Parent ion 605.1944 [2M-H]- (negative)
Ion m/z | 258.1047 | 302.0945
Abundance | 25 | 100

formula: C15H14FN3O3
smiles: Cn1cc(C(=O)N2CCc3cc(F)c(C(=O)O)cc3C2)cn1
instrument: Bruker timsTOF Pro 2
collision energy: 20 eV
ccs: 243.0
